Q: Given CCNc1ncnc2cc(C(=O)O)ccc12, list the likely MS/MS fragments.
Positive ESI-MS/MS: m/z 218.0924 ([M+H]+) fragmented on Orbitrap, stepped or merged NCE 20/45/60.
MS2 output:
- minor (up to 5%): 90.0337 129.0446 144.0556
- intermediate (5 to 30%): 173.0346
- dominant (over 30%): 190.0610 218.0922
